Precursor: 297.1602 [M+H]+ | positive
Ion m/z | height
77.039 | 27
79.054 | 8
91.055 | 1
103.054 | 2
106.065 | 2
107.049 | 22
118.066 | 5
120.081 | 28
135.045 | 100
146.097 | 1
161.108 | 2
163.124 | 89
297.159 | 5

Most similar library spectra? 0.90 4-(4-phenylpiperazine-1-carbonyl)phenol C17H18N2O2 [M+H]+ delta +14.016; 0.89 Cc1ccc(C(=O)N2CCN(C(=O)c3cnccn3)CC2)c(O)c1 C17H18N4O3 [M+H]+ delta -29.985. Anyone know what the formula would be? C18H20N2O2. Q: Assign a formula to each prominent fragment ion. 163.124 C10H15N2+, 135.045 C8H7O2+, 120.081 C8H10N+, 107.049 C7H7O+, 77.039 C6H5+. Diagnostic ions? 77.039 = phenyl. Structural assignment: C1CN(c2ccccc2)CCN1C(=O)c1cc(C)ccc1O. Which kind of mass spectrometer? Bruker timsTOF Pro 2. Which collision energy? stepped 20/40/60 eV. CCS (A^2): 173.8.
